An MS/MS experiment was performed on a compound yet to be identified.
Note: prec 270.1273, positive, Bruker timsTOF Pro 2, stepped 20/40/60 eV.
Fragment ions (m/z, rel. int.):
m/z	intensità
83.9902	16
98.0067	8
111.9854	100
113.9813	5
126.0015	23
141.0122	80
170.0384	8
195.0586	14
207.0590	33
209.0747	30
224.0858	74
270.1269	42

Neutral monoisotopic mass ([M+H]+): 270.1273 - 1.0073 = 269.1200 Da
Candidate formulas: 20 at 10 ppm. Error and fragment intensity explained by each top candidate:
C12H19N3O2S +0.8 ppm, 99%
C10H21FNO4P +3.0 ppm, 61%
C7H20ClN7S +4.0 ppm, 89%
C12H19N3O2S was retained as the molecular formula: +0.8 ppm, RDBE 5, best fragment agreement.
Major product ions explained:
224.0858 C10H14N3OS+, loss of ethanol (C2H6O)
209.0747 C10H13N2OS+, loss of C2H7NO
207.0590 C10H11N2OS+, loss of C2H9NO
141.0122 C5H5N2OS+, loss of C7H15NO
126.0015 C5H4NOS+, loss of C7H16N2O
111.9854 C4H2NOS+, loss of C8H18N2O
83.9902 C3H2NS+, loss of C9H18N2O2
Explained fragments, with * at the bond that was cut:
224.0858 *C1CCCN(C(=O)c2csc(CN)n2)C1
209.0747 *Cc1nc(C(=O)N2CCCC(*)C2)cs1
207.0590 *Cc1nc(C(=O)N2CCCC(*)C2)cs1
141.0122 *C(=O)c1csc(CN)n1
Formula C12H19N3O2S - structure CCOC1CCCN(C(=O)c2csc(CN)n2)C1.
